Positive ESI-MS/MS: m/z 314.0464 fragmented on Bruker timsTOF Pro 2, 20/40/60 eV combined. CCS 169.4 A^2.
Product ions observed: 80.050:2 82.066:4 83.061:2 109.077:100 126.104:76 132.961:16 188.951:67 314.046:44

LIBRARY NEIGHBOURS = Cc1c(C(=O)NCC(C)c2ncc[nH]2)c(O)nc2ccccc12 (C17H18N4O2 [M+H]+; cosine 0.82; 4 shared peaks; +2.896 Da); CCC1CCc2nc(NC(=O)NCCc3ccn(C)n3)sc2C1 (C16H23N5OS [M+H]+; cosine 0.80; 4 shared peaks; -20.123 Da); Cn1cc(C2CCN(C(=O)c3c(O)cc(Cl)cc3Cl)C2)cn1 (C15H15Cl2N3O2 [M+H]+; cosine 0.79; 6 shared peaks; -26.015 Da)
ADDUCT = [M+H]+
NEUTRAL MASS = 313.0385
FORMULA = C13H13Cl2N3O2
PRECURSOR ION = C13H14Cl2N3O2+
FRAGMENTS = 188.951 C7H3Cl2O2+; 132.961 C5H3Cl2+; 126.104 C6H12N3+; 109.077 C6H9N2+
SMILES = Cn1cc(CCNC(=O)c2c(O)cc(Cl)cc2Cl)cn1
NAME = 2,4-dichloro-6-hydroxy-N-[2-(1-methyl-1H-pyrazol-4-yl)ethyl]benzamide
